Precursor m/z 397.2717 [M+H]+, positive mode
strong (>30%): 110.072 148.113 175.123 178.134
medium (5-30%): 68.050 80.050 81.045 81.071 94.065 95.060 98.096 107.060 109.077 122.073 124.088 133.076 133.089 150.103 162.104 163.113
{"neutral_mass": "396.2638", "formula": "C22H32N6O", "precursor_ion": "C22H33N6O+", "fragments": "178.134 C10H16N3+, 175.123 C11H15N2+, 162.104 C9H12N3+, 124.088 C6H10N3+, 122.073 C6H8N3+, 110.072 C5H8N3+, 109.077 C6H9N2+, 94.065 C6H8N+", "smiles": "Cc1cc(N2CCCC(NC(=O)c3ccnc(N4CCCC(C)C4)c3)C2)n(C)n1", "name": "N-[1-(1,3-dimethyl-1H-pyrazol-5-yl)piperidin-3-yl]-2-(3-methylpiperidin-1-yl)pyridine-4-carboxamide", "instrument": "Bruker timsTOF Pro 2", "collision_energy": "60 eV", "ccs": "197.3"}
